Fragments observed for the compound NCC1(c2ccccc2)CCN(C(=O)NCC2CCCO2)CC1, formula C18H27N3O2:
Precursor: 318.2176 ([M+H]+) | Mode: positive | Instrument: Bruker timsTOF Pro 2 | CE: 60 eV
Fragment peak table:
mz 82.065 abund 32 "C5H8N+", mz 91.054 abund 100 "C7H7+", mz 105.070 abund 43 "C8H9+", mz 115.055 abund 50 "C9H7+", mz 117.070 abund 45 "C9H9+", mz 128.063 abund 49 "C10H8+", mz 129.070 abund 77 "C10H9+", mz 130.072 abund 43 "C5H10N2O2+"
CCS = 180.0
